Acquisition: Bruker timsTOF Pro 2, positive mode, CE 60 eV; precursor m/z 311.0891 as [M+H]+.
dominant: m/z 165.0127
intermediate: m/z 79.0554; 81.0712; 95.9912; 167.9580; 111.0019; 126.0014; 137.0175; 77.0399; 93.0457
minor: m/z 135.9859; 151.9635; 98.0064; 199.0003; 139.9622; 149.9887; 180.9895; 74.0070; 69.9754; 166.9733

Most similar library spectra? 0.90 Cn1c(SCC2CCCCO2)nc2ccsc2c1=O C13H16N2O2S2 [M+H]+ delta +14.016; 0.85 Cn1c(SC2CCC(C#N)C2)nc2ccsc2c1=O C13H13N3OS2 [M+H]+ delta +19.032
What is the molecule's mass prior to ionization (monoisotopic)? 310.0810
MolecularFormula: C14H18N2O2S2
What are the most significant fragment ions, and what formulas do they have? 167.9580 C6H2NOS2+, 165.0127 C7H5N2OS+, 137.0175 C6H5N2S+, 135.9859 C6H2NOS+, 81.0712 C6H9+, 79.0554 C6H7+, 77.0399 C6H5+
Calculate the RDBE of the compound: 7
Please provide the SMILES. COCC1(CSc2nc3ccsc3c(=O)n2C)CCC1
